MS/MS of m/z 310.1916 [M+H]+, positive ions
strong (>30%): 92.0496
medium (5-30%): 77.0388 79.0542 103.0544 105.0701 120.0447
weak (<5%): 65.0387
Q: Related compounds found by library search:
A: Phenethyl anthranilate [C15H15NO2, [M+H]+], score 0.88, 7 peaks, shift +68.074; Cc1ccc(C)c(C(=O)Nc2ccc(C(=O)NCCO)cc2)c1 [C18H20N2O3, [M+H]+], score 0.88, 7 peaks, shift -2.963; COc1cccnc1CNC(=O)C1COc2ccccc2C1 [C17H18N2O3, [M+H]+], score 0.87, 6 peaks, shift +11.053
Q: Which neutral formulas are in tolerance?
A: C11H25ClFN7 (-0.2 ppm), C19H23N3O (+0.7 ppm), C16H24FN3O2 (-3.0 ppm), C14H23F4N3 (+4.9 ppm), C9H24FN9S (-5.2 ppm); 16 CHNOPSFCl formulas within 10 ppm
Q: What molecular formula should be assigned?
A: C19H23N3O
Q: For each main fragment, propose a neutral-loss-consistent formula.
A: 120.0447 C7H6NO+; 105.0701 C8H9+; 103.0544 C8H7+; 92.0496 C6H6N+; 77.0388 C6H5+
Q: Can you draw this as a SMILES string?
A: Cc1cncc(C(=O)N2CCN(CCc3ccccc3)CC2)c1
Q: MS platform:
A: Bruker timsTOF Pro 2
Q: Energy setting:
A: 60 eV
Q: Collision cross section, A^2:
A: 181.0
